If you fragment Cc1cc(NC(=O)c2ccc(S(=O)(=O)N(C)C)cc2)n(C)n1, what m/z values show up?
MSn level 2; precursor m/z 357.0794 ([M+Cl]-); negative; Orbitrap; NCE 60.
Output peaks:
<peak_mz>213.0896 141.0008 139.9928 108.0117 138.0663</peak_mz>
<I>100 31 17 16 16</I>
